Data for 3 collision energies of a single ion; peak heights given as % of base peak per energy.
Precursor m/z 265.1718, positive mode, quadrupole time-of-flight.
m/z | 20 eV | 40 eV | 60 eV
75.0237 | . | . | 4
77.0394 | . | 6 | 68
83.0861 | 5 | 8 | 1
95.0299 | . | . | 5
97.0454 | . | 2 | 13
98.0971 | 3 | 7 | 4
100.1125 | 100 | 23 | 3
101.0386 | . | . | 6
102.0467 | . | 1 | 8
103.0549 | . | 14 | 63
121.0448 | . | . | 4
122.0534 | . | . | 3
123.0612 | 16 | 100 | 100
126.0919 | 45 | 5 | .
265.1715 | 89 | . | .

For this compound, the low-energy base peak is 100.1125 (C6H14N+) and the high-energy base peak is 123.0612 (C8H8F+).
ADDUCT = [M+H]+
FRAGMENTS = 126.0919 C7H12NO+; 123.0612 C8H8F+; 100.1125 C6H14N+; 97.0454 C6H6F+
FORMULA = C15H21FN2O
SMILES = Cc1ccc(CNC(=O)N2CCCCC2C)cc1F
NAME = N-[(3-fluoro-4-methylphenyl)methyl]-2-methylpiperidine-1-carboxamide
